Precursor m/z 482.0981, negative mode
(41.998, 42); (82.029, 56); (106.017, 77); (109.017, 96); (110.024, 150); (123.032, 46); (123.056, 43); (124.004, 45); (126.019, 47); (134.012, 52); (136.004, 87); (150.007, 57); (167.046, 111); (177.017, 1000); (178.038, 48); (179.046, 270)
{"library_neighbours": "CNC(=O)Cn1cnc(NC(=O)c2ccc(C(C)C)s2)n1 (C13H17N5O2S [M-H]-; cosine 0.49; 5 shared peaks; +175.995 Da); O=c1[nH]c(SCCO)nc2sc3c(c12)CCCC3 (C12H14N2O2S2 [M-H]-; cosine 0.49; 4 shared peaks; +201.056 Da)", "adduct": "[M-H]-", "neutral_mass": "483.1064", "candidate_formulas": "C25H20F2NO5P (+1.4 ppm), C24H19F2N3O4S (-2.2 ppm), C16H26ClF4N3O3S2 (+2.8 ppm), C28H19FNO4P (+3.7 ppm), C12H25ClF2N7O5PS (+4.5 ppm); 196 CHNOPSFCl formulas within 5 ppm", "formula": "C24H19F2N3O4S", "smiles": "O=C1c2c(O)c(=O)ccn2N(C2c3ccccc3SCc3c2ccc(F)c3F)C2COCCN12", "name": "Baloxavir", "instrument": "Orbitrap ID-X", "collision_energy": "NCE 60"}
